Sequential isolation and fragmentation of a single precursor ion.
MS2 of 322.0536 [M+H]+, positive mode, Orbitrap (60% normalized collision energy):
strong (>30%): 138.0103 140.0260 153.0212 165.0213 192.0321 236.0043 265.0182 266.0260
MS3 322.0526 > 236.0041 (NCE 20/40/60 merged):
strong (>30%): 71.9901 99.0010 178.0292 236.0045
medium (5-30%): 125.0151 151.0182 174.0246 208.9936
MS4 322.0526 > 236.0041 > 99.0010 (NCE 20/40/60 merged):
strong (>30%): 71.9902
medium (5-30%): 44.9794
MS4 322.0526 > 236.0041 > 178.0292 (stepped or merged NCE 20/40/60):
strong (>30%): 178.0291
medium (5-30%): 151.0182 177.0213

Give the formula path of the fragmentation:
C13H13ClN5OS+ -(C3H6N2O)-> C10H7ClN3S+
FORMULA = C13H12ClN5OS
SMILES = CC(=O)CSc1nnc2n1N=CN(c1cccc(Cl)c1)C2
